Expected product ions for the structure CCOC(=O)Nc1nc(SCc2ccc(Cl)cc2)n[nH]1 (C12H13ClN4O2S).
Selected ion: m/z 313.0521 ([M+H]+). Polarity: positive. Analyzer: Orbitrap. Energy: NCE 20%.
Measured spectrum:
#mz	I(rel) (%)
125.0153	100
153.0466	6
205.0544	5
233.0858	5
241.0312	32
269.0625	3
313.0524	9
